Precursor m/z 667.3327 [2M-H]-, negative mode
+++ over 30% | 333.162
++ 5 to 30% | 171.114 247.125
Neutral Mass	334.1693
Formula	C18H23FN2O3
Fragments	333.162 C18H22FN2O3-, 247.125 C14H16FN2O-, 171.114 C8H15N2O2-
Name	3-[4-(5-fluoro-2,3-dihydro-1H-indene-1-carbonyl)piperazin-1-yl]butanoic acid
Smiles	CC(CC(=O)O)N1CCN(C(=O)C2CCc3cc(F)ccc32)CC1
Instrument	Bruker timsTOF Pro 2
Collision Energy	20/40/60 eV combined
Ccs	252.2
